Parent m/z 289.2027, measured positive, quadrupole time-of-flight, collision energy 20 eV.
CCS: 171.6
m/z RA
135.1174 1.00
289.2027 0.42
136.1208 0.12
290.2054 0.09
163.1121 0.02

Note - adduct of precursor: [M+H]+
Candidate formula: C16H24N4O
Fragment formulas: 135.1174 C10H15+
Proposed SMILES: CN(Cc1ncnn1C)C(=O)C12CC3CC(CC(C3)C1)C2
